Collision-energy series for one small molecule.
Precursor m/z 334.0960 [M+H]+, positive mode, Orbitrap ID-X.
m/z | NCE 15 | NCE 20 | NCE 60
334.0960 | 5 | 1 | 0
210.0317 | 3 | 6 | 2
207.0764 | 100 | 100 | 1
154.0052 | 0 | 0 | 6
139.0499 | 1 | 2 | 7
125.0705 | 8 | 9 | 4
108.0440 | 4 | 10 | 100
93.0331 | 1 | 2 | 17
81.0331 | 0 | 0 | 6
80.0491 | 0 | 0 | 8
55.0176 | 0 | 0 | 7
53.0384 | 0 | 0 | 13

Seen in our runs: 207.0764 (C10H11N2O3+) tops the low-energy scan, 108.0440 (C6H6NO+) tops the high-energy scan.
Fragments	207.0764 C10H11N2O3+, 108.0440 C6H6NO+, 93.0331 C6H5O+
Formula	C16H16ClN3O3
Smiles	CC(=NNC(=O)CCC(=O)Nc1ccccc1Cl)c1ccco1
